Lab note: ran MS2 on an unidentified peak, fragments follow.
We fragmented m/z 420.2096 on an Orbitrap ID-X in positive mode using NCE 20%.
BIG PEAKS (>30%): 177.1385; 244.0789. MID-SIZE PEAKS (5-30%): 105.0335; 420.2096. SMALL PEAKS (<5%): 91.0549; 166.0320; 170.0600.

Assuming [M+H]+, subtracting the adduct gives 420.2096 - 1.0073 = 419.2023 Da for the neutral.
54 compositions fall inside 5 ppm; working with C25H29N3OS (-1.9 ppm; RDBE 13).
Consistent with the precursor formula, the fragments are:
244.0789 C14H14NOS+, loss of C11H16N2
177.1385 C11H17N2+, loss of C14H13NOS
105.0335 C7H5O+, loss of C18H25N3S; benzoyl
Bond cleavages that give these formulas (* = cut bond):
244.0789 *Cc1cc(CC)sc1NC(=O)c1ccccc1
177.1385 *N1CCN(Cc2ccccc2)CC1
105.0335 *C(=O)c1ccccc1
Final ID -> CCc1cc(CN2CCN(Cc3ccccc3)CC2)c(NC(=O)c2ccccc2)s1 | C25H29N3OS
